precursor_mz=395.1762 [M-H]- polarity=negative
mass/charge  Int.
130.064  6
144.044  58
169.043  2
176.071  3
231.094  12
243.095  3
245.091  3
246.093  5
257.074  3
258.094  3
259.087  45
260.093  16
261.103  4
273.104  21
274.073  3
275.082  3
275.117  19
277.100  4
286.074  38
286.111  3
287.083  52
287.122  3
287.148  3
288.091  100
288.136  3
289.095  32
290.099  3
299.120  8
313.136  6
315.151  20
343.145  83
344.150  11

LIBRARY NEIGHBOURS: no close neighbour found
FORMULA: C23H25FN2O3
SMILES: COC(C)(C(=O)Nc1ccc2c(c1)CCC(=O)N2CC1CC1)c1ccccc1F
INSTRUMENT: Bruker timsTOF Pro 2
COLLISION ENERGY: 60 eV
CCS: 203.9
